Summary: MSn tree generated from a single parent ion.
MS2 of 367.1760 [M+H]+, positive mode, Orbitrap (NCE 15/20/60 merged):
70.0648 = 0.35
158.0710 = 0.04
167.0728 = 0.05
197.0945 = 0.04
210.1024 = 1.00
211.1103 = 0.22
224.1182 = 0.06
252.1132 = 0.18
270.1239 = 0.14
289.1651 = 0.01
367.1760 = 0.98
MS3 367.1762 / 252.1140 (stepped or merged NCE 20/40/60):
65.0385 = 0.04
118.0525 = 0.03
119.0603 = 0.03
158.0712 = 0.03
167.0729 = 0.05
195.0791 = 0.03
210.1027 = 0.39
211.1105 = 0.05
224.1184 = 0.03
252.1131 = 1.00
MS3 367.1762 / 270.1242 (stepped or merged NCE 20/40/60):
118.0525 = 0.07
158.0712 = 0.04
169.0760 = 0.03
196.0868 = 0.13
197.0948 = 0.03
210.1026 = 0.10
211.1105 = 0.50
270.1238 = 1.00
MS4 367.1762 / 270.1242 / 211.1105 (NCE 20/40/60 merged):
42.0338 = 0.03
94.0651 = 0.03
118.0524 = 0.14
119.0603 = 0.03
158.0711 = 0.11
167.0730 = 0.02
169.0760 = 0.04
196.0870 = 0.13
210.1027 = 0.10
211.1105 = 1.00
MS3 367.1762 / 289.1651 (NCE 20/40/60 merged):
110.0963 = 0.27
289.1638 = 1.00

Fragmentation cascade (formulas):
C20H23N4O3+, minus C5H9NO2 gives C15H14N3O+
Which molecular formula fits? C20H22N4O3
Give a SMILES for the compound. Cc1nc2c3ccccc3nn2c(C)c1CCC(=O)N1CCCC1C(=O)O
